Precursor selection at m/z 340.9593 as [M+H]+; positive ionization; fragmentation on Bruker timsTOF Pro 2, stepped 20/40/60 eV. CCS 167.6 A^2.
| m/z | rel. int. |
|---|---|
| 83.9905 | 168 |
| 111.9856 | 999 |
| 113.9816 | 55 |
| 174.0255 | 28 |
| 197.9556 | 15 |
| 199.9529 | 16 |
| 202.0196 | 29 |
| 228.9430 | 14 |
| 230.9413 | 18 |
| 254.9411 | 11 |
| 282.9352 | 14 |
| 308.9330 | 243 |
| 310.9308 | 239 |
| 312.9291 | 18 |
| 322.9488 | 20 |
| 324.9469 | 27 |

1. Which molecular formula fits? C12H9BrN2O3S
2. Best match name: methyl 2-bromo-5-(1,3-thiazole-4-amido)benzoate
3. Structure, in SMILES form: COC(=O)c1cc(NC(=O)c2cscn2)ccc1Br
